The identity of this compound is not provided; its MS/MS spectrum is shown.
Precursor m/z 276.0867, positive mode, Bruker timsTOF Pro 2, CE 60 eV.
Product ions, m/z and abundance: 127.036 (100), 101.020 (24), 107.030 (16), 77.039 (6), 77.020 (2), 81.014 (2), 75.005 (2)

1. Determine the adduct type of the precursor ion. [M+H]+
2. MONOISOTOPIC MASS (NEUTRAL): 275.0792
3. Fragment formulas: 127.036 C7H5F2+, 77.039 C6H5+
4. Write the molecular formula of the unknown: C12H15F2NO2S
5. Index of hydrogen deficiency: 5
6. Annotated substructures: secondary amine; benzene ring; aryl fluoride
7. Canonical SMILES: O=S1(=O)CCCC1CNCc1c(F)cccc1F
